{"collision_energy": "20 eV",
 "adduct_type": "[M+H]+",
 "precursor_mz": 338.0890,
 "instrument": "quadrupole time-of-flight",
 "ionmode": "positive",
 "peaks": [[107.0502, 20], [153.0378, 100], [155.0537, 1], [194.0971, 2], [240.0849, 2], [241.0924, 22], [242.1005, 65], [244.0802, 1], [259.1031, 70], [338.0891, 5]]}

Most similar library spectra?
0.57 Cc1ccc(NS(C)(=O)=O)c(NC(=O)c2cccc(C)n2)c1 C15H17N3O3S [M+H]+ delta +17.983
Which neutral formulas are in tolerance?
C9H17ClN7O3P (-0.5 ppm), C16H19NO3S2 (+3.2 ppm), C15H15NO8 (+5.8 ppm); 80 CHNOPSFCl formulas within 10 ppm
Determine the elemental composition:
C16H19NO3S2
Formula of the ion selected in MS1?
C16H20NO3S2+
Key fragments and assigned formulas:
259.1031 C15H17NOS+; 242.1005 C15H16NS+; 153.0378 C8H9OS+
functional_groups:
sulfone, aniline nitrogen, benzene ring
What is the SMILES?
CN(Cc1ccc(S(C)=O)cc1)c1ccccc1S(C)(=O)=O
